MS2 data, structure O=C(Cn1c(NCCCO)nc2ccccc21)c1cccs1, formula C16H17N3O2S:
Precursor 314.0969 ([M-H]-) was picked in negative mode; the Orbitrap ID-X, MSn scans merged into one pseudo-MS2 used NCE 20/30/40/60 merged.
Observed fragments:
Dominant [over 30%]	131.049 [C7H5N3-]	142.041 [C8H4N3-]	144.057 [C8H6N3-]	146.072 [C8H8N3-]	156.057 [C9H6N3-]	172.051 [C9H6N3O-]	230.093 [C12H12N3O2-]
Intermediate [5 to 30%]	82.995 [C4H3S-]	117.046 [C7H5N2-]	174.067 [C9H8N3O-]	314.096 [C16H16N3O2S-]
Minor [up to 5%]	115.030 [C7H3N2-]	116.038 [C7H4N2-]	132.033	186.067 [C10H8N3O-]
